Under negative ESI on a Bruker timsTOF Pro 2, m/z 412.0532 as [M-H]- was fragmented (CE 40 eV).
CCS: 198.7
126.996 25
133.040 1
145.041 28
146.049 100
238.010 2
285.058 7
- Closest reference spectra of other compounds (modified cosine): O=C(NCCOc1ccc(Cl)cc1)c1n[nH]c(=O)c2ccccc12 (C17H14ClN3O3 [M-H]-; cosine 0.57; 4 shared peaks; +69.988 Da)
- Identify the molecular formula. C20H16ClN3O3S
- Annotated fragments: 145.041 C8H5N2O-, 126.996 C6H4ClO-
- Structure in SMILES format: Cc1nc(COc2ccc(Cl)cc2)sc1C(=O)N1CC(=O)Nc2ccccc21
